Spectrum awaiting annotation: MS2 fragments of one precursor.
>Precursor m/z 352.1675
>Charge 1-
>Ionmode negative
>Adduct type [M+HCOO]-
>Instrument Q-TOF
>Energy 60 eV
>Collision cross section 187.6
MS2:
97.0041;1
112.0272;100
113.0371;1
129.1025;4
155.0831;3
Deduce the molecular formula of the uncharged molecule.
C16H22FN3O2
Any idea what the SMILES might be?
CNC(=O)C(NC(=O)NC1CC1c1ccc(F)cc1)C(C)C
